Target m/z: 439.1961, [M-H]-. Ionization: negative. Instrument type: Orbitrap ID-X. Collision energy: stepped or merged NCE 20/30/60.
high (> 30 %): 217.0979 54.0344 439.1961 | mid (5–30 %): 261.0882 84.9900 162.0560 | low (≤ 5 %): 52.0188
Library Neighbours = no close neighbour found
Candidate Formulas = C21H27F3N4O3 (-0.3 ppm), C15H28F3N8O2P (+2.0 ppm), C19H32F3N2O4P (-4.1 ppm); 75 CHNOPSFCl formulas within 5 ppm
Formula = C21H27F3N4O3
Groups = amide, methoxy, tertiary amine, benzene ring, piperidine, pyrazole, trifluoromethyl
Smiles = COc1ccc(OC)c(-c2cc(C(=O)NCC3CCN(CC(F)(F)F)CC3)n(C)n2)c1
